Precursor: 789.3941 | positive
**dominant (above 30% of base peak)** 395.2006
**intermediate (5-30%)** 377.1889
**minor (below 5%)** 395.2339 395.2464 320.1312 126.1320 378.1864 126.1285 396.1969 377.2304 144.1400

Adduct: [2M+H]+
Formula: C20H30N2O4S
Groups: amide, alcohol, sulfonamide, benzene ring, piperidine
Smiles: CCC1(CO)CCCN(C(=O)CCc2ccc(S(=O)(=O)NC3CC3)cc2)C1
Instrument: Bruker timsTOF Pro 2
Collision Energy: stepped 20/40/60 eV
Ccs: 273.9
